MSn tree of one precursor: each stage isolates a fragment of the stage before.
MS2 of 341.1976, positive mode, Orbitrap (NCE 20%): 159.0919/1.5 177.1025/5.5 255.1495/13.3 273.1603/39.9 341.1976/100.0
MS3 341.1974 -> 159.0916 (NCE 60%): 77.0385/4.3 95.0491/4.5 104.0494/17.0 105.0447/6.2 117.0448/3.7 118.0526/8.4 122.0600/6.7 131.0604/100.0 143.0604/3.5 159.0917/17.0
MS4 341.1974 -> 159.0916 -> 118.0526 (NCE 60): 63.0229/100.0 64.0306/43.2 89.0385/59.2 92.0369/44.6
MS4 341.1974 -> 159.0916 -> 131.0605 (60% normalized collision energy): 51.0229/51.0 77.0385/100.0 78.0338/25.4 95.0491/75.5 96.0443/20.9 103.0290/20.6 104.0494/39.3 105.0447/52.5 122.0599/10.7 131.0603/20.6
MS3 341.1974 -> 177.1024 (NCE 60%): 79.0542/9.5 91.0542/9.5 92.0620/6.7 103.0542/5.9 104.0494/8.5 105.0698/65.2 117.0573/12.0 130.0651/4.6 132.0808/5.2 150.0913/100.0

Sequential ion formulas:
C19H25N4O2+ -(C9H14N2O2)-> C10H11N2+ -(C3H5)-> C7H6N2+
C19H25N4O2+ -(C9H14N2O2)-> C10H11N2+ -(C2H4)-> C8H7N2+
C19H25N4O2+ -(C9H12N2O)-> C10H13N2O+
ADDUCT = [M+H]+
FORMULA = C19H24N4O2
SMILES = O=C(NC1CC(Cn2ccnc2)CC1O)c1cc2c(cn1)CCCC2
